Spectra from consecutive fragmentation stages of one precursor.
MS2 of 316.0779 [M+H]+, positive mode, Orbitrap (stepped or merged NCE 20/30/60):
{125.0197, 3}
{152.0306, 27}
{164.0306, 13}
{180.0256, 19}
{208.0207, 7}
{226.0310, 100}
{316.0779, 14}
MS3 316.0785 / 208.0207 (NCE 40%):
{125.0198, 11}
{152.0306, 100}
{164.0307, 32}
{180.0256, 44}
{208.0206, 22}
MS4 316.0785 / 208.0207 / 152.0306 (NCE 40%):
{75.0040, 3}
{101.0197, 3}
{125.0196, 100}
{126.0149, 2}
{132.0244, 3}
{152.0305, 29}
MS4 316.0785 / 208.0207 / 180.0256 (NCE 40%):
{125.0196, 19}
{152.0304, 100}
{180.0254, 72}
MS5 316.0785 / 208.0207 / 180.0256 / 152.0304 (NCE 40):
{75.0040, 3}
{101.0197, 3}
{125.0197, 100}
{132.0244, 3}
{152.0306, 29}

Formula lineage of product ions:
C17H12F2NO3+, minus C7H8O gives C10H4F2NO2+, minus C2O2 gives C8H4F2N+
C17H12F2NO3+, minus C7H8O gives C10H4F2NO2+, minus CO gives C9H4F2NO+, minus CO gives C8H4F2N+
Q: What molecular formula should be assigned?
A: C17H11F2NO3
Q: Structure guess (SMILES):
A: c1cc(C(=O)c2c[nH]c3cc(F)c(F)cc3c2=O)ccc1OC
